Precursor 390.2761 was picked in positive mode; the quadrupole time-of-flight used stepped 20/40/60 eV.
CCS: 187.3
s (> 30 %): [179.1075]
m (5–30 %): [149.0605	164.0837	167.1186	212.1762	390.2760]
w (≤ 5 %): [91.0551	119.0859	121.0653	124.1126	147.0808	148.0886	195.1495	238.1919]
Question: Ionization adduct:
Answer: [M+H]+
Question: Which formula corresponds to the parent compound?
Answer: C22H35N3O3
Question: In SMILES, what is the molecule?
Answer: COc1ccc(C(C)NC(=O)N2CCC(N3CCCCC3)CC2)c(C)c1OC
